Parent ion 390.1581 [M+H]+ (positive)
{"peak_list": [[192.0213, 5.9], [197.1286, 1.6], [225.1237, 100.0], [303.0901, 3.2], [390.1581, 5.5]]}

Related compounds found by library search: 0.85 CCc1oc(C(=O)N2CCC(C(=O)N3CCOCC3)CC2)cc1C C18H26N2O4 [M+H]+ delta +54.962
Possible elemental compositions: C20H24ClN3O3 (+0.5 ppm), C17H31Cl2F2NS (-3.6 ppm), C10H24FN7O6S (+4.0 ppm); 49 CHNOPSFCl formulas within 5 ppm
Deduce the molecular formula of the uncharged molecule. C20H24ClN3O3
What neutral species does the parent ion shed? C4H9NO (morpholine) to 303.0901
Enter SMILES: Cn1c(C(=O)N2CCCC(C(=O)N3CCOCC3)C2)c(Cl)c2ccccc21
MS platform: Orbitrap ID-X
Energy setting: NCE 20
